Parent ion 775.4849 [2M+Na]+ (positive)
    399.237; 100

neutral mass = 376.2474
formula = C20H32N4O3
instrument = Bruker timsTOF Pro 2
collision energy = stepped 20/40/60 eV
ccs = 282.1
